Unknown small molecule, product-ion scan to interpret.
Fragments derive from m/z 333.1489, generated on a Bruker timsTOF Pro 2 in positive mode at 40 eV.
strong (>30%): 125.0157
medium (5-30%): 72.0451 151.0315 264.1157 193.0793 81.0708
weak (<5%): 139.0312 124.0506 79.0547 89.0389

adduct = [M+H]+
neutral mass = 332.1404
precursor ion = C17H22ClN4O+
fragments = 264.1157 C15H19ClNO+; 193.0793 C12H14Cl+; 151.0315 C9H8Cl+; 125.0157 C7H6Cl+; 72.0451 C3H6NO+
diagnostic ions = 125.0157 = chlorobenzyl
formula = C17H21ClN4O
rdbe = 9
groups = amide; benzene ring; aryl chloride
smiles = C1CCCC1(CNC(=O)CCn1cncn1)c1cccc(Cl)c1
